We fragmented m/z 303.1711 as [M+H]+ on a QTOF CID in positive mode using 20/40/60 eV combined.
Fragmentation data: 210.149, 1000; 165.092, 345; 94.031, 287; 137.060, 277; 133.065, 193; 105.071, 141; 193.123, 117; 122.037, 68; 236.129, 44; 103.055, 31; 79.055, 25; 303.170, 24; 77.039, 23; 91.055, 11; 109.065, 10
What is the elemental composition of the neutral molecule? C17H22N2O3. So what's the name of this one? N-[3-(3-ethoxy-4-methoxyphenyl)propyl]-1H-pyrrole-2-carboxamide. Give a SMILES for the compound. CCOc1cc(CCCNC(=O)c2ccc[nH]2)ccc1OC.
